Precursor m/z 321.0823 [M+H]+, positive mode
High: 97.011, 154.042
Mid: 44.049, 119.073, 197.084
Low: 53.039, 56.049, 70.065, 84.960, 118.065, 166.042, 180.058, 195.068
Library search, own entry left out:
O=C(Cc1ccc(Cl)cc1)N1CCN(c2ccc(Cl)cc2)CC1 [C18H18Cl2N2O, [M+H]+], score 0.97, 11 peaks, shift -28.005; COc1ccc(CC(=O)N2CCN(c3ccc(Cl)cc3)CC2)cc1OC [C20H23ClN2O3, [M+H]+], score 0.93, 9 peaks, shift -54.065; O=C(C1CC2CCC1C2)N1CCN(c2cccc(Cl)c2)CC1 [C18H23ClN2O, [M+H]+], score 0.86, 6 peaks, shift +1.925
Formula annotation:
C16H17ClN2OS
Determine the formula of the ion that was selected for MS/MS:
C16H18ClN2OS+
Main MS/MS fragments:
197.084 C10H14ClN2+, 154.042 C8H9ClN+, 119.073 C8H9N+, 97.011 C5H5S+, 44.049 C2H6N+
Assigned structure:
c1(N2CCN(C(=O)Cc3cccs3)CC2)cccc(Cl)c1
Proposed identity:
1-(3-chlorophenyl)-4-(2-thienylacetyl)piperazine
Which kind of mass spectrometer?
Orbitrap ID-X
Collision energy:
NCE 60%
